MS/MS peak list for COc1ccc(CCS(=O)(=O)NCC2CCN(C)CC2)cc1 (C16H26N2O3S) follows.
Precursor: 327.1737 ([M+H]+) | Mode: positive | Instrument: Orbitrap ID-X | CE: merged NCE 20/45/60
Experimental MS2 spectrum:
327.174 100 C16H27N2O3S+
135.080 51 C9H11O+
112.112 37 C7H14N+
105.069 25 C8H9+
79.054 6 C6H7+
103.054 5 C8H7+
120.057 5 C8H8O+
98.096 3 C6H12N+
144.084 2 C7H14NS+
58.065 2 C3H8N+
